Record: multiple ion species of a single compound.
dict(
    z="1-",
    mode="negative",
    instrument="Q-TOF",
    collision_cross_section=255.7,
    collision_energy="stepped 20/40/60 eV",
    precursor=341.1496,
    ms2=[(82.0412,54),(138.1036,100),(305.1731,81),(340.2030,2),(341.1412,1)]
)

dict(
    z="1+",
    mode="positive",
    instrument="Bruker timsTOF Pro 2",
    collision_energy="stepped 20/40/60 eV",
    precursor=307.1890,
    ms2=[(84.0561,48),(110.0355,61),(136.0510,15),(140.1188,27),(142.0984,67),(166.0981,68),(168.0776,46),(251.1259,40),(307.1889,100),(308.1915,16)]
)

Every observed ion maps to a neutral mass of 306.1802 from 341.1496 as [M+Cl]-, 306.1817 from 307.1890 as [M+H]+.
{"formula": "C14H22N6O2", "fragments": "from the [M+Cl]- precursor, 305.1731 C14H21N6O2-, 138.1036 C7H12N3-, 82.0412 C3H4N3-", "smiles": "COCCn1cc(NC(=O)Nc2ccnn2CC(C)C)cn1", "name": "3-[1-(2-methoxyethyl)-1H-pyrazol-4-yl]-1-[1-(2-methylpropyl)-1H-pyrazol-5-yl]urea"}
